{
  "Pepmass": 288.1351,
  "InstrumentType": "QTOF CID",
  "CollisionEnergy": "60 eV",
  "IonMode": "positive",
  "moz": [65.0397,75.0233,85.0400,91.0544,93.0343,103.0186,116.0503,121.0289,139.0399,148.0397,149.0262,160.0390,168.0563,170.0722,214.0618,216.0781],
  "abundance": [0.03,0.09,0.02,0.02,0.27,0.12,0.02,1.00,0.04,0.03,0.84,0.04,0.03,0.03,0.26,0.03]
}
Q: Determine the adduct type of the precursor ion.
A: [M+H]+
Q: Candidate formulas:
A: C8H17N9OS (+0.5 ppm), C15H17N3O3 (+2.9 ppm), C9H19F2N3O5 (-5.1 ppm), C10H23F2N3S2 (-8.1 ppm), C10H15F2N7O (-9.7 ppm); 28 CHNOPSFCl formulas within 10 ppm
Q: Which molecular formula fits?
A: C15H17N3O3
Q: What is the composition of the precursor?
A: C15H18N3O3+
Q: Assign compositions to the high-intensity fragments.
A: 214.0618 C11H8N3O2+, 121.0289 C7H5O2+, 93.0343 C6H5O+
Q: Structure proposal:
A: c1cn(CC(C)C)c(NC(=O)c2ccc(C(=O)O)cc2)n1
